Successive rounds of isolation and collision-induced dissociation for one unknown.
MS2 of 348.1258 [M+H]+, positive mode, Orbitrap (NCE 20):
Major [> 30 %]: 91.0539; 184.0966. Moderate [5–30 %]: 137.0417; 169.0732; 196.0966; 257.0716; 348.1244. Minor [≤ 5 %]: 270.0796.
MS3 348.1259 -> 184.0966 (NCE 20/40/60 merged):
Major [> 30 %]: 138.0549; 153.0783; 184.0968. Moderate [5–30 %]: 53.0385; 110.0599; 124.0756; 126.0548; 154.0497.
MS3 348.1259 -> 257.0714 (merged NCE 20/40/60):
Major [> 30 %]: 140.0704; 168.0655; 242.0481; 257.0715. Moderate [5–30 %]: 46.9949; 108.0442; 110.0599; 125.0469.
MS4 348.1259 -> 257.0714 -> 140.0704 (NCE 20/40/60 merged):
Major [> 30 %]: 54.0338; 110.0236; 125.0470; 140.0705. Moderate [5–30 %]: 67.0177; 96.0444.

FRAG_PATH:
C18H22NO4S+ -(C9H8OS)-> C9H14NO3+
C18H22NO4S+ -(C7H7)-> C11H15NO4S+ -(C4H5O2S)-> C7H10NO2+
Formula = C18H21NO4S
Smiles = COc1cc(NC(=O)CSCc2ccccc2)cc(OC)c1OC
